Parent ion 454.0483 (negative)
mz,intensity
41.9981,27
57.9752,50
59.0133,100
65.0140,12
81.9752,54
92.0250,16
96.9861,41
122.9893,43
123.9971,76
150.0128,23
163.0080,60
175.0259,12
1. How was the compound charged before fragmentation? [M-H]-
2. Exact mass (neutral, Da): 455.0569
3. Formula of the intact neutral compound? C16H17N5O7S2
4. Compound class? Organoheterocyclic compounds > Lactams > Beta lactams
5. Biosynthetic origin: Amino acids and Peptides; β-lactams
6. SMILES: CON=C(C(=O)NC1C(=O)N2C(C(=O)O)=C(COC(C)=O)CSC12)c1csc(N)n1
7. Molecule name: cefotaxime
8. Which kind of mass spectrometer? Orbitrap ID-X
9. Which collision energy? NCE 60
